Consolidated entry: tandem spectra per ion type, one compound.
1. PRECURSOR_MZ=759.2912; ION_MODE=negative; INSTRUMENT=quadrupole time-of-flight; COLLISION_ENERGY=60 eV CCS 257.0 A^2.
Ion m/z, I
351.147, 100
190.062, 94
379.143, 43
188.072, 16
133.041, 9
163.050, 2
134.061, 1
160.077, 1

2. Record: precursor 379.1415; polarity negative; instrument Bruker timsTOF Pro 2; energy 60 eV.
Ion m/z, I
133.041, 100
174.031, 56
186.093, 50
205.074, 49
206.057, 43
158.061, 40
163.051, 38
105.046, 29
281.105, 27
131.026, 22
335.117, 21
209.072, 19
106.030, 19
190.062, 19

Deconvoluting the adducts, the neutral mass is 380.1492 from 759.2912 as [2M-H]-, 380.1488 from 379.1415 as [M-H]-.
Proposed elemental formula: C20H20N4O4
Annotated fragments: from the [M-H]- precursor, 281.105 C15H13N4O2-, 206.057 C9H8N3O3-, 205.074 C9H9N4O2-, 174.031 C8H4N3O2-, 158.061 C10H8NO-
Any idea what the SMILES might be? CC1CCN(C(=O)c2ccc3c(=O)n(C)c(=O)n(C)c3n2)c2c(O)cccc21
